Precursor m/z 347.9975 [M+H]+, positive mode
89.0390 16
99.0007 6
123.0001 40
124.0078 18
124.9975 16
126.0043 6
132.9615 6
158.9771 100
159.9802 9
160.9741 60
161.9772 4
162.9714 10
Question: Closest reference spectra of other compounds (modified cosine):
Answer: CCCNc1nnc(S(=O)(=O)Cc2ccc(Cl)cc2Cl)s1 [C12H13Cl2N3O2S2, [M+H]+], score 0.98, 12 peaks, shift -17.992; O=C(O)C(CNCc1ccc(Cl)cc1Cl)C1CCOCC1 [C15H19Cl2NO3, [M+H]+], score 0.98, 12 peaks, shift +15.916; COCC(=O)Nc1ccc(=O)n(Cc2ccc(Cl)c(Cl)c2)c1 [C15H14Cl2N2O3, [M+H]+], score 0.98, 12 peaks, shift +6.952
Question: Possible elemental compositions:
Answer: C12H11Cl2N3O3S (+1.2 ppm), C7H9F3N5O2PS2 (+4.3 ppm), C12H6N5O4PS (+7.0 ppm), C12H8Cl2FN3O4 (+7.6 ppm); 108 CHNOPSFCl formulas within 10 ppm
Question: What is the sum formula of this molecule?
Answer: C12H11Cl2N3O3S
Question: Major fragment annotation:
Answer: 123.0001 C7H4Cl+, 89.0390 C7H5+
Question: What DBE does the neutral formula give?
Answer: 8
Question: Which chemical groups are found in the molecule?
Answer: sulfonamide; benzene ring; aryl chloride
Question: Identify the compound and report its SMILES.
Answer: O=S(=O)(Cc1ccc(Cl)c(Cl)c1)Nc1noc(C2CC2)n1
Question: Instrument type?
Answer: Bruker timsTOF Pro 2
Question: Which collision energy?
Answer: 60 eV
Question: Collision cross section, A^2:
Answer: 163.4
